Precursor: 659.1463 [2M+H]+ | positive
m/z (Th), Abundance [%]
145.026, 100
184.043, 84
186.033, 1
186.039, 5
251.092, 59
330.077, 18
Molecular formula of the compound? C15H14F3NO2S. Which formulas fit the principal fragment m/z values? 330.077 C15H15F3NO2S+; 184.043 C8H10NO2S+. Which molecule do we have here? 3-methanesulfonyl-4-methyl-N-[(3,4,5-trifluorophenyl)methyl]aniline. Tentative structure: Cc1ccc(NCc2cc(F)c(F)c(F)c2)cc1S(C)(=O)=O. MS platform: Bruker timsTOF Pro 2. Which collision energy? 40 eV. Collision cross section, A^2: 230.3.
